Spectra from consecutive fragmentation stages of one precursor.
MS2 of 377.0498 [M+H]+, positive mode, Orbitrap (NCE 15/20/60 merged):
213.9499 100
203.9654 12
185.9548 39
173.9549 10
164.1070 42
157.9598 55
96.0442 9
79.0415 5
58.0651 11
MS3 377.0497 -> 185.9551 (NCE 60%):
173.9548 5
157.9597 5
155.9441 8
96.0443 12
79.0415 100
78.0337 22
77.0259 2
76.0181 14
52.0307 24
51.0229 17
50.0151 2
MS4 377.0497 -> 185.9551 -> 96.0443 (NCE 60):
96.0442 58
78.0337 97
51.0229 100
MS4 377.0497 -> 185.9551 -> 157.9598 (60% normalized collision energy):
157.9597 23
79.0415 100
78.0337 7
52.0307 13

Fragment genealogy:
C17H18BrN2O3+ -(C11H13NO2)-> C6H5BrNO+ -(CO)-> C5H5BrN+
What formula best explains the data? C17H17BrN2O3. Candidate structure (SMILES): CC1CN(C(=O)Cn2cc(Br)ccc2=O)Cc2ccccc2O1.
